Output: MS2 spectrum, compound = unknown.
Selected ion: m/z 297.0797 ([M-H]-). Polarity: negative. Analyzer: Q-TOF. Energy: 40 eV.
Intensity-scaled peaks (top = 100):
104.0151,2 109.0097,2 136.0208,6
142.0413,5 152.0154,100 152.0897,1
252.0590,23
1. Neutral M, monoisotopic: 298.0866
2. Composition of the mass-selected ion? C15H10FN4O2-
3. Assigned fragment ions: 152.0154 C7H3FNO2-; 142.0413 C8H4N3-; 136.0208 C7H3FNO-
4. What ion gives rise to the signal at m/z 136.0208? C7H3FNO-
5. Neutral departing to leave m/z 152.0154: C8H7N3
6. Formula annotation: C15H11FN4O2
7. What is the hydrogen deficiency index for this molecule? 12
8. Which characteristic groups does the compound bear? amide, phenol, benzene ring, pyridine, pyrazole, aryl fluoride
9. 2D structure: O=C(Nc1cc(F)ccc1O)c1cc(-n2cccn2)ccn1
